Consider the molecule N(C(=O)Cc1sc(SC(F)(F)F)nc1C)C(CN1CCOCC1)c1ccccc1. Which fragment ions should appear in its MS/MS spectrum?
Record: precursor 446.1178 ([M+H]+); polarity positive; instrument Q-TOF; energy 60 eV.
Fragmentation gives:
High (30-100%): 103.0549, 120.0815, 211.9815 [C6H5F3NS2+]. Mid (5-30%): 77.0389 [C6H5+], 91.0548 [C7H7+], 93.0702 [C7H9+], 105.0707, 117.0705, 118.0670, 129.0706, 130.0664, 136.0377, 142.9866, 144.0814, 190.1235, 213.9777.
